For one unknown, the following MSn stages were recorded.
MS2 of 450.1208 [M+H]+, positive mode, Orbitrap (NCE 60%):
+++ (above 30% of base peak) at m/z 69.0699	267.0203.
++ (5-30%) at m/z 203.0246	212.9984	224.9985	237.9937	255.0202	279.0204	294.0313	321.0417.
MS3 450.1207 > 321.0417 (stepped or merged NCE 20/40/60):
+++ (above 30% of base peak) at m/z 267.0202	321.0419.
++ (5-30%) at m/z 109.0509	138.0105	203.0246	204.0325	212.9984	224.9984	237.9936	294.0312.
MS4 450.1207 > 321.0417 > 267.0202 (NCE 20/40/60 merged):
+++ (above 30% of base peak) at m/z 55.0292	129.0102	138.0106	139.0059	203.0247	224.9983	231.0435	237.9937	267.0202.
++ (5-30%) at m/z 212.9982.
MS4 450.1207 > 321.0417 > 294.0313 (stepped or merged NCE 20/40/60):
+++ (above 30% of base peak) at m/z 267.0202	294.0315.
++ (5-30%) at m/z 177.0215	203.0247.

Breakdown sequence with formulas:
C19H22Cl2N7O2+ -(C6H11NO2)-> C13H11Cl2N6+ -(C2H2N2)-> C11H9Cl2N4+
C19H22Cl2N7O2+ -(C6H11NO2)-> C13H11Cl2N6+ -(CHN)-> C12H10Cl2N5+
- Proposed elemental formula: C19H21Cl2N7O2
- 2D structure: O=C(CCCCCn1cc(Nc2ncc(Cl)c(Nc3ccc(Cl)cc3)n2)cn1)NO
- Name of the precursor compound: JAK/HDAC-IN-1
